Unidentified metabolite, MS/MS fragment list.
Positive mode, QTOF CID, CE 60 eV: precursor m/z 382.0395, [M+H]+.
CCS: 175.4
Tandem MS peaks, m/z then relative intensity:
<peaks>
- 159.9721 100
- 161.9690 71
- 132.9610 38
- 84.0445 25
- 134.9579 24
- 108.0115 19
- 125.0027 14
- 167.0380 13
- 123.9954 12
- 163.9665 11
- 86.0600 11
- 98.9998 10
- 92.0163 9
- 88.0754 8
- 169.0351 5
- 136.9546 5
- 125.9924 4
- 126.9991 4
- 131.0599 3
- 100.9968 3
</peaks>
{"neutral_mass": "381.0317", "precursor_ion": "C13H18Cl2N3O4S+", "formula": "C13H17Cl2N3O4S", "rdbe": "6", "name": "N-(2,6-dichlorophenyl)-2-[methyl(morpholine-4-sulfonyl)amino]acetamide", "smiles": "CN(CC(=O)Nc1c(Cl)cccc1Cl)S(=O)(=O)N1CCOCC1"}
